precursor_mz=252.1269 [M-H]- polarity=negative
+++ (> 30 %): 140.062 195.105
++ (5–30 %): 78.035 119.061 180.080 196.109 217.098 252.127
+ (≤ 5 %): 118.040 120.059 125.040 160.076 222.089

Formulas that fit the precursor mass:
C11H16FN5O (+1.1 ppm), C13H20ClN3 (-1.6 ppm), C10H21ClFN3O (-6.1 ppm), C10H20FNO5 (+6.4 ppm), C12H25Cl2N (-8.8 ppm); 11 CHNOPSFCl formulas within 10 ppm
Which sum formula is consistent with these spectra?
C11H16FN5O
Annotate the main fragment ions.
217.098 C10H11N5O-, 195.105 C9H12FN4-, 140.062 C6H7FN3-, 119.061 C7H7N2-, 118.040 C6H4N3-
Structure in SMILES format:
CCc1ncnc(N2CC(NC(=O)NC)C2)c1F
Name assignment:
1-[1-(6-ethyl-5-fluoropyrimidin-4-yl)azetidin-3-yl]-3-methylurea
Instrument:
Bruker timsTOF Pro 2
CE:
20/40/60 eV combined
Collision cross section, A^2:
160.5
